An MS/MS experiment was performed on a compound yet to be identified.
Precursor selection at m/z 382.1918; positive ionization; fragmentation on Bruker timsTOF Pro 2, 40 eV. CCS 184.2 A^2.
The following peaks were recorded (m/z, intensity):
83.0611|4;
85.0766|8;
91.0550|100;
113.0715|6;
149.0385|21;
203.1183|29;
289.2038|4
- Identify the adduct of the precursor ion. [M+H]+
- Monoisotopic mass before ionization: 381.1835
- Identify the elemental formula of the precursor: C17H28N5O3S+
- Label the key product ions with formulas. 203.1183 C12H15N2O+, 113.0715 C5H9N2O+, 91.0550 C7H7+, 85.0766 C4H9N2+, 83.0611 C4H7N2+
- Suggest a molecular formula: C17H27N5O3S
- Which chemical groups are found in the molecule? tertiary amine, sulfonamide, urea, benzene ring, piperazine
- Structure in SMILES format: CNS(=O)(=O)N1CCN(C(=O)N2CCN(Cc3ccccc3)CC2)CC1
